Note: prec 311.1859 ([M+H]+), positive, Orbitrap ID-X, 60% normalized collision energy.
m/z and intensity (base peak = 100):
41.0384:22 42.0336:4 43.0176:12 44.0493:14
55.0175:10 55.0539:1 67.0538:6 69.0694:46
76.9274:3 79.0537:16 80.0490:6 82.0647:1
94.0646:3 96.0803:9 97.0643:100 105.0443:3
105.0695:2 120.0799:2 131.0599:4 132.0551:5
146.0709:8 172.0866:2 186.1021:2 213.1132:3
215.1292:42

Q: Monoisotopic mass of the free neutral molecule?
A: 310.1794
Q: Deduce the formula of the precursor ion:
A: C18H23N4O+
Q: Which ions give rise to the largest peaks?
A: 215.1292 C12H15N4+, 97.0643 C6H9O+, 79.0537 C6H7+, 69.0694 C5H9+, 55.0175 C3H3O+, 44.0493 C2H6N+, 43.0176 C2H3O+, 41.0384 C3H5+
Q: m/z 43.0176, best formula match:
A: C2H3O+
Q: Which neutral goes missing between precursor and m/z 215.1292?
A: C6H8O
Q: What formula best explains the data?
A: C18H22N4O
Q: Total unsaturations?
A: 10
Q: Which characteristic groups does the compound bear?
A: amide, aniline nitrogen, nitrile, pyridine, pyrrolidine
Q: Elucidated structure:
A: CC1(C)CC1C(=O)N1CC2CN(c3ccc(C#N)cn3)CC2C1
